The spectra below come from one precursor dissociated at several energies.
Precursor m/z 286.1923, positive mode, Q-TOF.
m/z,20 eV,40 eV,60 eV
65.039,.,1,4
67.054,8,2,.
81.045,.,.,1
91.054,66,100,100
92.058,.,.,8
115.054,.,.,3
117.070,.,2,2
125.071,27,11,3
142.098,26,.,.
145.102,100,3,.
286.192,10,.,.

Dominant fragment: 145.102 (C11H13+) at low energy, 91.054 (C7H7+) at high energy.
Question: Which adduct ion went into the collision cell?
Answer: [M+H]+
Question: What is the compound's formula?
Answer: C17H23N3O
Question: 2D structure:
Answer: OC(CNC(c1ccccc1)C1CCC1)Cn1cccn1
Question: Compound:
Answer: 1-{[cyclobutyl(phenyl)methyl]amino}-3-(1H-pyrazol-1-yl)propan-2-ol
